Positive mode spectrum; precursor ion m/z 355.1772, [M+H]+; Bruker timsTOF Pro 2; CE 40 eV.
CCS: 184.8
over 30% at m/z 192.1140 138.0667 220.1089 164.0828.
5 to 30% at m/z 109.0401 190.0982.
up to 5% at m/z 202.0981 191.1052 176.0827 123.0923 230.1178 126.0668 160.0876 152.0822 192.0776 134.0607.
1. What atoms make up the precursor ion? C19H23N4O3+
2. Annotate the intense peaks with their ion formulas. 220.1089 C11H14N3O2+; 192.1140 C10H14N3O+; 164.0828 C8H10N3O+; 138.0667 C6H8N3O+; 109.0401 C5H5N2O+
3. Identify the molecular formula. C19H22N4O3
4. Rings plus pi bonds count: 11
5. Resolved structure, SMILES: c1cc(OC)nc(N2CCC(C(=O)N3CCOc4ccccc43)CC2)n1
